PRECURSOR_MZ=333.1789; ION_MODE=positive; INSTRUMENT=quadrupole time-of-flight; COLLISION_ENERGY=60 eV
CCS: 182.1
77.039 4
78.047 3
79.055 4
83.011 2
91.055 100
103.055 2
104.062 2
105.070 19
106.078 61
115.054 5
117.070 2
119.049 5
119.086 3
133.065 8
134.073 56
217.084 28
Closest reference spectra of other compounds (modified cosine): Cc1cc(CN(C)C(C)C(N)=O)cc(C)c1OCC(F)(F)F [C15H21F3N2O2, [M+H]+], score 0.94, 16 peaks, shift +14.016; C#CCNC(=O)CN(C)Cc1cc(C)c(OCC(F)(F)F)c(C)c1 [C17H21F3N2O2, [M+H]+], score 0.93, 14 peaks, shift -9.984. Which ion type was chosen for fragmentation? [M+H]+. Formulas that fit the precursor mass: C16H23F3N2O2 (+1.4 ppm), C19H25FN2S (-1.9 ppm), C19H22F2N2O (+4.8 ppm), C16H26F2N2OS (-5.3 ppm), C16H29ClN2OS (+8.2 ppm); 36 CHNOPSFCl formulas within 10 ppm. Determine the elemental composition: C16H23F3N2O2. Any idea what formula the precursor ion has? C16H24F3N2O2+. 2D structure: Cc1cc(CN(C)C(=O)C(C)(C)N)cc(C)c1OCC(F)(F)F. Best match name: 2-amino-N-{[3,5-dimethyl-4-(2,2,2-trifluoroethoxy)phenyl]methyl}-N,2-dimethylpropanamide.
